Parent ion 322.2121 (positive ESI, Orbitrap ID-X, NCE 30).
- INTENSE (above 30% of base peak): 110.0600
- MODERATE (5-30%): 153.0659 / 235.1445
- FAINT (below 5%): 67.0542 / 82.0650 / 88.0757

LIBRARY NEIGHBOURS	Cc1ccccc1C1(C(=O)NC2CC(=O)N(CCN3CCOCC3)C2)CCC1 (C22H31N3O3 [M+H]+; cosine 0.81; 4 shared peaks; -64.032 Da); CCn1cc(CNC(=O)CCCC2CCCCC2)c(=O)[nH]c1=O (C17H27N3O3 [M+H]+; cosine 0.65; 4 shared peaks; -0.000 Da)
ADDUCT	[M+H]+
NEUTRAL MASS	321.2052
FORMULA	C17H27N3O3
SMILES	O=C(NCC(c1ccco1)N1CCOCC1)NC1CCCCC1
